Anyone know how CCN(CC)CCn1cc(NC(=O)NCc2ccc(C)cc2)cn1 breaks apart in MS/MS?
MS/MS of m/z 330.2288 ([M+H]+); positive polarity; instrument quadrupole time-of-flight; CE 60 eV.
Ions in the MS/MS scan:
[72.0812:0.506] C4H10N+, [86.0969:0.026] C5H12N+, [100.1125:1.000] C6H14N+, [105.0700:0.095] C8H9+
